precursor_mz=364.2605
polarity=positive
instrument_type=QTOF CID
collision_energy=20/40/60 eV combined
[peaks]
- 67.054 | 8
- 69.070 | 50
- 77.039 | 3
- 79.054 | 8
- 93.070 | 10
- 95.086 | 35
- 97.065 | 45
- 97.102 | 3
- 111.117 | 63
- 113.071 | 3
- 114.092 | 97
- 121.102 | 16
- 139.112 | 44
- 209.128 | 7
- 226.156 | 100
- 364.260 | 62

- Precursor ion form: [M+H]+
- Write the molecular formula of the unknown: C20H33N3O3
- Structural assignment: CC1CCCC(CC(=O)NC(c2nc(C(C)C)no2)C2CCOCC2)C1
